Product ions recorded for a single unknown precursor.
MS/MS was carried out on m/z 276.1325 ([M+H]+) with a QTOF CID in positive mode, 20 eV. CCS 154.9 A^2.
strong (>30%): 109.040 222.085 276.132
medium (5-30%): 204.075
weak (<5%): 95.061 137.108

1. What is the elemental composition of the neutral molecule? C12H16F3N3O
2. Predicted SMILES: Cn1cc(C(=O)N(CCC(F)(F)F)C2CCC2)cn1
